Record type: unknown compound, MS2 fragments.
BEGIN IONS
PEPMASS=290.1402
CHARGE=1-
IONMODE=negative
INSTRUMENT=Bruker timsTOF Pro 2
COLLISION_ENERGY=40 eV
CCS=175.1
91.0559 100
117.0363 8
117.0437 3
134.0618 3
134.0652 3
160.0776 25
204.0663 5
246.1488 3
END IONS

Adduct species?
[M-H]-
Formula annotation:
C16H21NO4
Compound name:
rac-4-({[(1R,2S)-2-methyl-2-(propan-2-yloxy)cyclopropyl]carbamoyl}methyl)benzoic acid
Molecular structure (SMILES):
CC(C)OC1(C)CC1NC(=O)Cc1ccc(C(=O)O)cc1
